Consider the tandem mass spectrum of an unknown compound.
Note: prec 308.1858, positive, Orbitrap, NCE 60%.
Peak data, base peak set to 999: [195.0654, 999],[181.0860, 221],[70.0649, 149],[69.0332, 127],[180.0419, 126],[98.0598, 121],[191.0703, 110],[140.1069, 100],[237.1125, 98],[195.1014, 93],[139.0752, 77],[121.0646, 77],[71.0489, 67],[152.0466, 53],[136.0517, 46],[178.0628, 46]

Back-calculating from [M+H]+, 308.1858 - 1.0073 yields a neutral mass of 307.1785 Da.
Q: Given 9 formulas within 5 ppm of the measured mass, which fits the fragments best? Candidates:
C17H25NO4 +0.5 ppm, 100%
C15H27F2NOS +1.2 ppm, 92%
C10H25N7O2S -1.7 ppm, 93%
C10H22F5N5 -3.3 ppm, 44%
C12H26ClN5O2 +3.3 ppm, 43%
Selected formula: C17H25NO4 (error +0.5 ppm, RDBE 6).
Observed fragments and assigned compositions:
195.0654 C10H11O4+, loss of C7H15N
191.0703 C11H11O3+, loss of C6H15NO
181.0860 C10H13O3+, loss of C7H13NO
180.0419 C9H8O4+, loss of C8H18N
98.0598 C5H8NO+, loss of C12H18O3
70.0649 C4H8N+, loss of C13H18O4; pyrrolinium (proline/pyrrolidine immonium)
69.0332 C4H5O+, loss of C13H21NO3
Annotated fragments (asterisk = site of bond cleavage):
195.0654 *C(=O)c1c(OC)cc(OC)cc1OC
70.0649 *N1CCCC1
69.0332 *CCCC(*)=O
What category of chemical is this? Organooxygen compounds / Carbonyl compounds
This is Buflomedil (C17H25NO4): COc1cc(OC)c(C(=O)CCCN2CCCC2)c(OC)c1
